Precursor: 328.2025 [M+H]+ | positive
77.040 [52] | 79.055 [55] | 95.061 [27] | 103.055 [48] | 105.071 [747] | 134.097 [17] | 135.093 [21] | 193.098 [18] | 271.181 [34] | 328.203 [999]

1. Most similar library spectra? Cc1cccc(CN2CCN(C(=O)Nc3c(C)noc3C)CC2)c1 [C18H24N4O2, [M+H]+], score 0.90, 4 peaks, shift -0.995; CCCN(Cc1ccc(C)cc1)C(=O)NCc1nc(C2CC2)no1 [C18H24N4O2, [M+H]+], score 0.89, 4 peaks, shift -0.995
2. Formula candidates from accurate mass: C19H25N3O2 (+1.7 ppm), C11H30ClN7S (-6.0 ppm), C14H23F2N7 (-9.4 ppm); 27 CHNOPSFCl formulas within 10 ppm
3. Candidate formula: C19H25N3O2
4. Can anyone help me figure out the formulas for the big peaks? 105.071 C8H9+; 103.055 C8H7+; 79.055 C6H7+; 77.040 C6H5+
5. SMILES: Cc1ccccc1CN(C)C(=O)C1CCCOC1c1cnn(C)c1
6. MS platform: Bruker timsTOF Pro 2
7. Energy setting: 20/40/60 eV combined
8. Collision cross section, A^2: 175.1
